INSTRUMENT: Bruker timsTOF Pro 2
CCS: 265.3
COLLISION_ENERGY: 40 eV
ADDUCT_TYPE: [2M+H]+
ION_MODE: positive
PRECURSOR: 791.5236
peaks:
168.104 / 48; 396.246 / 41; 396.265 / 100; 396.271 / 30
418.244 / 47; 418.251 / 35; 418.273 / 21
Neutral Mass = 395.2573
Precursor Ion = C48H67N6O4+
Fragments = 396.265 C24H34N3O2+
Formula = C24H33N3O2
Rdbe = 10
Groups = amide, lactam, benzene ring, indole, piperidine
Smiles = CCc1cccc2c(C3CCN(C(=O)CC(C)N4CCCCC4=O)CC3)c[nH]c12
